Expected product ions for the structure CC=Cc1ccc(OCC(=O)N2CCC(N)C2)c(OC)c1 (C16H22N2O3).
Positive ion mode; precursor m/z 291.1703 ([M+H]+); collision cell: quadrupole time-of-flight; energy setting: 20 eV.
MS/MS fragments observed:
strong (>30%): 111.0685 128.0952 204.1145 291.1710
medium (5-30%): 85.0769 113.0721 203.1069
CCS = 151.1
